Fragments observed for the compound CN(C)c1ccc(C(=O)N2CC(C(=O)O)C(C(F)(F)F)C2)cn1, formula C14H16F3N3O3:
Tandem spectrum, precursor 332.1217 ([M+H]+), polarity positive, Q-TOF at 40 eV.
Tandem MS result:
78.034 (28) / 80.051 (30) / 106.029 (67) C6H4NO+ / 107.061 (23) C6H7N2+ / 108.045 (46) / 121.077 (157) C7H9N2+ / 123.092 (45) / 135.056 (623) C7H7N2O+ / 138.053 (38) C5H7F3N+ / 149.072 (177) / 151.087 (857) / 330.107 (85) / 332.122 (999) C14H17F3N3O3+
CCS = 174.8
